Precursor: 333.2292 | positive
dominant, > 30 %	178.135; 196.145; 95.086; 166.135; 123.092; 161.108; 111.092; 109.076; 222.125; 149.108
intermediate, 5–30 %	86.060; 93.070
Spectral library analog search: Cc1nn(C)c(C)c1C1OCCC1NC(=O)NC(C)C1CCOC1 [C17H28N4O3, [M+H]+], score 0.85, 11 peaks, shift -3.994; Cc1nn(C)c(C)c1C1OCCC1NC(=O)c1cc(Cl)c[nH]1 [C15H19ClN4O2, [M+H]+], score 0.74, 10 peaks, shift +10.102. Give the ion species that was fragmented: [M+H]+. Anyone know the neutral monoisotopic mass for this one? 332.2212. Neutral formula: C18H28N4O2. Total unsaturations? 7. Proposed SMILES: Cc1nn(C)c(C)c1C1OCCC1NC(=O)NC(C1CC1)C1CC1. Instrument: Bruker timsTOF Pro 2. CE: 40 eV. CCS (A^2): 184.1.
